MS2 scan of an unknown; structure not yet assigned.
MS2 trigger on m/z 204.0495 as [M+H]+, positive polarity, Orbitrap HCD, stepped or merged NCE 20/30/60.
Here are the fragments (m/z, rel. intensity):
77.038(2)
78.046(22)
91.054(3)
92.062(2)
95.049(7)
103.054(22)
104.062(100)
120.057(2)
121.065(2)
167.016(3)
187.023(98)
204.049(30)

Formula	C8H10FNO2S
Smiles	NCCc1ccc(S(=O)(=O)F)cc1
